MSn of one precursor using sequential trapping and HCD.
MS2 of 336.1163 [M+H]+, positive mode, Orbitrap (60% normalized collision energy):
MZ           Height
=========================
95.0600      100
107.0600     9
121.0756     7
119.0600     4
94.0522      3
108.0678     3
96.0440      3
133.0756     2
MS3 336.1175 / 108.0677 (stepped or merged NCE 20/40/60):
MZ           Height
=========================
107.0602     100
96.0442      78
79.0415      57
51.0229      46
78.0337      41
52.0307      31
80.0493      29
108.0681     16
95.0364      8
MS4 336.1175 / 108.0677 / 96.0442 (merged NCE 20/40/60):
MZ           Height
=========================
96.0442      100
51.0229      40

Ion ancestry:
C16H19FN3O2S+, minus C10H11FNO2S gives C6H8N2+
Q: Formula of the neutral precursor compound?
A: C16H18FN3O2S
Q: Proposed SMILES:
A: Cc1cc(S(=O)(=O)N2CCN(c3ccccn3)CC2)ccc1F
